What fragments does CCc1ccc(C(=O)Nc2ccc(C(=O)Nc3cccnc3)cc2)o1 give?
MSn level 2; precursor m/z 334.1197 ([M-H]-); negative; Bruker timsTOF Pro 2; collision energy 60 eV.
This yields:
-----
69.036 Th, 0.040 "C4H5O-"
75.025 Th, 0.079 "C6H3-"
92.050 Th, 0.352 "C6H6N-"
93.046 Th, 0.872 "C5H5N2-"
95.050 Th, 0.423 "C6H7O-"
107.052 Th, 0.038 "C7H7O-"
118.030 Th, 1.000 "C7H4NO-"
119.025 Th, 0.263 "C6H3N2O-"
130.063 Th, 0.044
182.050 Th, 0.047 "C11H6N2O-"
236.044 Th, 0.045
238.061 Th, 0.040 "C13H8N3O2-"
-----
Collision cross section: 191.7
